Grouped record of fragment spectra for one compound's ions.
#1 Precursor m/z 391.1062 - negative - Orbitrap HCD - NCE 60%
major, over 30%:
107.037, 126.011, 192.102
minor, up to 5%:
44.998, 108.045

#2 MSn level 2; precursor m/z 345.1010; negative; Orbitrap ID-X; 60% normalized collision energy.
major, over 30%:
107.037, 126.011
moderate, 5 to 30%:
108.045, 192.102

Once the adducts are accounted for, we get 346.1080 from 391.1062 as [M+HCOO]-; 346.1083 from 345.1010 as [M-H]-.
Predicted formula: C18H19ClN2O3. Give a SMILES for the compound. O=C(Nc1ccc(Cl)cc1)Nc1cccc(OCC2CCCO2)c1. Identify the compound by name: N-(4-chlorophenyl)-N'-[3-(tetrahydro-2-furanylmethoxy)phenyl]urea.
